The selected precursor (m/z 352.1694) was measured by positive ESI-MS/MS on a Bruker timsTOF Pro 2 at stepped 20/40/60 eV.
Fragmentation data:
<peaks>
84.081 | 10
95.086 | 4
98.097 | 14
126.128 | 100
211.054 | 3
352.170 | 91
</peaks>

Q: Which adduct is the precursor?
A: [M+H]+
Q: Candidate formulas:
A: C17H25N3O3S (+1.3 ppm), C16H27ClFNO4 (+2.4 ppm), C22H22FNO2 (-3.8 ppm), C13H27ClN5O2P (+8.6 ppm); 49 CHNOPSFCl formulas within 10 ppm
Q: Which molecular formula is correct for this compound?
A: C17H25N3O3S
Q: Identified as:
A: 1-[2-(2-ethylpiperidin-1-yl)acetyl]-2,3-dihydro-1H-indole-5-sulfonamide
Q: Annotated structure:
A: CCC1CCCCN1CC(=O)N1CCc2cc(S(N)(=O)=O)ccc21
